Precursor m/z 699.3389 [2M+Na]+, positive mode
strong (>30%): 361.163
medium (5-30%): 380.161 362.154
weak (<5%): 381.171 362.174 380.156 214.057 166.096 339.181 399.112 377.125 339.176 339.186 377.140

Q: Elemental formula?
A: C19H22N4O2
Q: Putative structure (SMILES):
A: c1ccccc1C(NC(=O)Nc1ccnc(C(=O)N(C)C)c1)C1CC1
Q: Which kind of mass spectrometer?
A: Bruker timsTOF Pro 2
Q: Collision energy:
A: 40 eV
Q: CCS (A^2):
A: 255.9
